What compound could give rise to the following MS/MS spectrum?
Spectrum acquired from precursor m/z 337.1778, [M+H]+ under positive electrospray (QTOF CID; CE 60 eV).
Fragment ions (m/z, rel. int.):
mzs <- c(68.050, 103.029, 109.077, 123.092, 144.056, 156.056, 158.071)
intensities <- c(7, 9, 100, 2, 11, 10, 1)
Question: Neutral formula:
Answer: C18H20N6O
Question: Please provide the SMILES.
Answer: Cc1n[nH]c(C)c1C1COCCN1Cc1cnc2ccc(C#N)cn12
